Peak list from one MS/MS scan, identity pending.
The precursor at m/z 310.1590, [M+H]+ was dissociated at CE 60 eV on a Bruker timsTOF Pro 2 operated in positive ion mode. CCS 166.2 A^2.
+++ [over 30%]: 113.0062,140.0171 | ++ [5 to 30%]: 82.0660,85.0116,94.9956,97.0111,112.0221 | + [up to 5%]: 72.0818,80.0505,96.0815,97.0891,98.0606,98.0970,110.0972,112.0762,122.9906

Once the [M+H]+ adduct is accounted for, M = 310.1590 - 1.0073 = 309.1517 Da.
Against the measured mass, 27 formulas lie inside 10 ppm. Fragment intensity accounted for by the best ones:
C12H24FN3O3S -1.7 ppm, 59%
C15H23N3O2S +2.0 ppm, 81%
C8H20FN9OS +7.0 ppm, 79%
Scoring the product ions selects C15H23N3O2S (mass error +2.0 ppm, RDBE 6).
Product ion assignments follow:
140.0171 C6H6NOS+, loss of C9H18N2O
113.0062 C5H5OS+, loss of C10H19N3O
97.0111 C5H5S+, loss of C10H19N3O2
85.0116 C4H5S+, loss of C11H19N3O2
82.0660 C5H8N+, loss of C10H16N2O2S
Fragment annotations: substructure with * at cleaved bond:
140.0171 *Cc1cc(C(N)=O)cs1
113.0062 *C(=O)c1csc(*)c1
97.0111 *Cc1cc(*)cs1
85.0116 *c1csc(*)c1
Record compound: 5-{[(4aS,8aR)-6-ethyl-octahydro-2H-pyrido[4,3-b][1,4]oxazin-4-yl]methyl}thiophene-3-carboxamide [C15H23N3O2S] CCN1CCC2OCCN(Cc3cc(C(N)=O)cs3)C2C1
